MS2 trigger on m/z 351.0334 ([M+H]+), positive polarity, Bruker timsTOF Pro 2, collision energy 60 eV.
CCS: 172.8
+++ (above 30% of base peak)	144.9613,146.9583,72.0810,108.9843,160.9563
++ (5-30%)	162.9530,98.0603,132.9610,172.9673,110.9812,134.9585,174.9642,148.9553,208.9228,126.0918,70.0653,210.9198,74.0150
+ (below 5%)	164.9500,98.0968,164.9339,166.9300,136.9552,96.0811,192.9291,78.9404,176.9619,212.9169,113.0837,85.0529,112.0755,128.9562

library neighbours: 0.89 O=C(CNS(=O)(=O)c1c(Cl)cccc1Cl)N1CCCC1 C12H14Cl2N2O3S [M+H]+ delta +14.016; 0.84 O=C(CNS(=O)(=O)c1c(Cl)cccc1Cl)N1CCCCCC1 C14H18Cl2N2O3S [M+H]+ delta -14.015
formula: C13H16Cl2N2O3S
fragments: 144.9613 C6H3Cl2+; 108.9843 C6H2Cl+; 72.0810 C4H10N+
smiles: O=C(CCNS(=O)(=O)c1c(Cl)cccc1Cl)N1CCCC1
